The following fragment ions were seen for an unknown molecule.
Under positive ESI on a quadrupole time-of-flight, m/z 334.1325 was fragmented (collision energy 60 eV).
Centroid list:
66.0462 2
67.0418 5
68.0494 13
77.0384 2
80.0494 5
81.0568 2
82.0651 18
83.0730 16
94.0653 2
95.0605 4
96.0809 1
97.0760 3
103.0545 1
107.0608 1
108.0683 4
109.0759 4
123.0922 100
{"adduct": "[M+H]+", "precursor_ion": "C17H21ClN3O2+", "fragments": "123.0922 C7H11N2+, 83.0730 C5H9N+, 82.0651 C5H8N+, 68.0494 C4H6N+, 67.0418 C4H5N+", "formula": "C17H20ClN3O2", "smiles": "Cc1n[nH]c(C)c1C(C)C(=O)N1CC(Oc2ccccc2Cl)C1"}
